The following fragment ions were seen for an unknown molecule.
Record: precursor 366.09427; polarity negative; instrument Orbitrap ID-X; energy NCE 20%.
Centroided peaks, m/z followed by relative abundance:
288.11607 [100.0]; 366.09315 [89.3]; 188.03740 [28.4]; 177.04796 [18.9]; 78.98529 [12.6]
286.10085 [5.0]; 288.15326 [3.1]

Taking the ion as [M-H]-, the neutral mass is 366.09427 + 1.0073 = 367.1015 Da.
My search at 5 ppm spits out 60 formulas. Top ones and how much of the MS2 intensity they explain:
C12H25F3NO2PS2 -0.3 ppm, 98%
C13H19F2N3O5S +0.5 ppm, 98%
C14H23FNO5PS -0.9 ppm, 98%
C16H21N3O3S2 -2.4 ppm, 98%
Tied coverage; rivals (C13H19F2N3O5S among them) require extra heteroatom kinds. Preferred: C16H21N3O3S2, -2.4 ppm, RDBE 8.
So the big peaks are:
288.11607 C15H18N3OS-, loss of CH2O2S
286.10085 C15H16N3OS-, loss of CH4O2S
188.03740 C7H10NO3S-, loss of C9H10N2S
177.04796 C9H9N2S-, loss of C7H11NO3S
78.98529 CH3O2S-, loss of C15H17N3OS
This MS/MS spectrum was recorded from Cc1cc(C)c2sc(NC(=O)C3CCCCN3S(C)(=O)=O)nc2c1, which has the formula C16H21N3O3S2.
